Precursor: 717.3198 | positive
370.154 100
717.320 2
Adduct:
[2M+Na]+
What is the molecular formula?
C18H22FN3O3
Identify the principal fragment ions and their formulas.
370.154 C18H22FN3NaO3+
Instrument:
Bruker timsTOF Pro 2
Energy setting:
20 eV
Collision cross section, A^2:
255.5
